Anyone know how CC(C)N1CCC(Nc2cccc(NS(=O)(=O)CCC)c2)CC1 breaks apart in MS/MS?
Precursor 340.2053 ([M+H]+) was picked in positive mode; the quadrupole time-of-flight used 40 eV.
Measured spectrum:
126.129[100] / 84.081[47] / 233.189[36] / 340.206[3] / 82.066[3] / 72.081[3] / 134.084[2]
CCS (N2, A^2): 178.2
